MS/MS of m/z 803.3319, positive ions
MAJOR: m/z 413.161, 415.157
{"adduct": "[2M+Na]+", "formula": "C21H27ClN2O3", "instrument": "Bruker timsTOF Pro 2", "collision_energy": "60 eV", "ccs": "283.7"}
